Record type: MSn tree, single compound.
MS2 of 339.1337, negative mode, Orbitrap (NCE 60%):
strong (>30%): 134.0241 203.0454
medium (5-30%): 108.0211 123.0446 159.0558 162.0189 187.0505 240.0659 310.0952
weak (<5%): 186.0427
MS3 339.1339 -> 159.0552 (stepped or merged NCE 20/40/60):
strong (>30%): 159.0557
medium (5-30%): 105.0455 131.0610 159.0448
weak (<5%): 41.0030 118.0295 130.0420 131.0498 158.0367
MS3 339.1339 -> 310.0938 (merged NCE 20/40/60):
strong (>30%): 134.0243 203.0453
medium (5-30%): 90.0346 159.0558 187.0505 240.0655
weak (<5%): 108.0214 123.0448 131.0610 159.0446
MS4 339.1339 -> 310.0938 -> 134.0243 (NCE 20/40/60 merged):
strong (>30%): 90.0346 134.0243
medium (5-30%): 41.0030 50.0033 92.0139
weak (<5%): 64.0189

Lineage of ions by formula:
C19H19N2O4- -(C10H12O3)-> C9H7N2O-
C19H19N2O4- -(C2H5)-> C17H14N2O4-
Q: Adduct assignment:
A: [M-H]-
Q: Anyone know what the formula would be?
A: C19H20N2O4
Q: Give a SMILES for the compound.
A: CCOc1ccc(-c2n[nH]c(C)c2Oc2cccc(OC)c2)c(O)c1
